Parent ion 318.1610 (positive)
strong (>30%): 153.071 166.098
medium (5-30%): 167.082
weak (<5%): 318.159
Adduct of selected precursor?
[M+H]+
Formula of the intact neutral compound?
C17H20FN3O2
Annotate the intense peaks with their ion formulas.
166.098 C8H12N3O+, 153.071 C9H10FO+
What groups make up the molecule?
amide, methoxy, benzene ring, imidazole, aryl fluoride
Tentative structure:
COc1ccc(C(C)NC(=O)c2cn3c(n2)CCCC3)cc1F
Instrument:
Orbitrap ID-X
CE:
15% (normalized)
